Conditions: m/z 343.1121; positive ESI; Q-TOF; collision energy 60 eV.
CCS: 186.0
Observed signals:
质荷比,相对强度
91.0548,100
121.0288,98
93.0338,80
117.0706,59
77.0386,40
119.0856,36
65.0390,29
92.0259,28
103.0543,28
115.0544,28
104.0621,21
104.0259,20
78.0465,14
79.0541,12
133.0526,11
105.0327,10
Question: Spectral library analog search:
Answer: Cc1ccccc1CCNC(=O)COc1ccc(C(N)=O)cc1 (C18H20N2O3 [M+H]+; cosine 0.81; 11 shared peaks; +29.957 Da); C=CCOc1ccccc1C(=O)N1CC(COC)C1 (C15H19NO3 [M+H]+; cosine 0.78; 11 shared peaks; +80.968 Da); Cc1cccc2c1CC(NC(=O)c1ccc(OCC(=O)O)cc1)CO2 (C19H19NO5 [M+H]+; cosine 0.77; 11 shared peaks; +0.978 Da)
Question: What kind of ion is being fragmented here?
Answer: [M+H]+
Question: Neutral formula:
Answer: C18H18N2O3S
Question: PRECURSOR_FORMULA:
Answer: C18H19N2O3S+
Question: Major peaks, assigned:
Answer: 117.0706 C9H9+; 91.0548 C7H7+; 77.0386 C6H5+
Question: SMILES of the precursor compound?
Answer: CCc1ccccc1Cc1noc(-c2ccc(S(C)(=O)=O)cc2)n1
